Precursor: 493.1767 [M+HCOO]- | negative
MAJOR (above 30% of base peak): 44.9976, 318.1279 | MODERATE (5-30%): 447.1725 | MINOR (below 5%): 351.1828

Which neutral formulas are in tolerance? C16H31F2N2O8P (-0.2 ppm), C21H28N4O5S (+1.0 ppm), C19H30F2N4O2S2 (+1.5 ppm), C16H29ClN8O3S (+2.9 ppm), C11H26F6N8O2S (-4.2 ppm); 105 CHNOPSFCl formulas within 5 ppm
Best-fit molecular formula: C21H28N4O5S
Which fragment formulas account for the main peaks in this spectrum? 447.1725 C21H27N4O5S-, 351.1828 C20H23N4O2-, 318.1279 C16H20N3O2S-, 44.9976 CHO2-
NEUTRAL_LOSSES: CH2O2 (formic acid from the adduct) to 447.1725
Structure, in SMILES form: COC(=O)C(C)NC(=O)N1CCCN(C2=NS(=O)(=O)C(c3ccc(C)cc3)=C2C)CC1
Structure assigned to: METHYL N-({4-[4-METHYL-5-(4-METHYLPHENYL)-1,1-DIOXIDO-3-ISOTHIAZOLYL]-1,4-DIAZEPAN-1-YL}CARBONYL)ALANINATE
Which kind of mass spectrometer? Orbitrap ID-X
Energy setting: 20% (normalized)
